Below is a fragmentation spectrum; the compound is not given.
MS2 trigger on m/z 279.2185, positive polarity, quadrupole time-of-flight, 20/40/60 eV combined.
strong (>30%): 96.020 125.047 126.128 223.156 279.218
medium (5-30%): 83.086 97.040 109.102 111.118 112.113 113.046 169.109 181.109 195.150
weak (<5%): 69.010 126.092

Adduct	[M+H]+
Formula	C15H26N4O
Smiles	CC(C)(C)n1cc(C(=O)NCC2C(C)(C)C2(C)C)nn1
Name	1-tert-butyl-N-[(2,2,3,3-tetramethylcyclopropyl)methyl]-1H-1,2,3-triazole-4-carboxamide
